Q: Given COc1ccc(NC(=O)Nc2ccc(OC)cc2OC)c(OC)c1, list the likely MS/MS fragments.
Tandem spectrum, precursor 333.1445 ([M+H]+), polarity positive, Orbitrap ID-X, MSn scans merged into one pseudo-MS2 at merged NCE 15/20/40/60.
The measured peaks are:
154.086:100 124.039:68 139.063:54 96.044:29 122.060:22 95.049:14 51.023:14 333.144:10 79.042:9 52.018:8 52.031:8 65.038:8 123.068:6 80.013:5 108.044:5 107.036:5
